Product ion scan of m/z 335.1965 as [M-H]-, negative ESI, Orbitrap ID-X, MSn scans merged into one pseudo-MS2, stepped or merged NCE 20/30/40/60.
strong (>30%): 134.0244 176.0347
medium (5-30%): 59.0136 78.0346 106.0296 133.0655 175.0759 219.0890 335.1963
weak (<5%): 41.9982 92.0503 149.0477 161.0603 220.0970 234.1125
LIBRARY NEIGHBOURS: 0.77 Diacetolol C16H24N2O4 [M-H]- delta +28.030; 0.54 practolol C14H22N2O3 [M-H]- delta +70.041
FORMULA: C18H28N2O4
FRAGMENTS: 219.0890 C12H13NO3-; 176.0347 C9H6NO3-; 175.0759 C11H11O2-; 133.0655 C9H9O-; 59.0136 C2H3O2-
GROUPS: amide, ketone, alcohol, secondary amine, benzene ring
SMILES: OC(CNC(C)C)COc1ccc(NC(=O)CCC)cc1C(C)=O
NAME: acebutolol
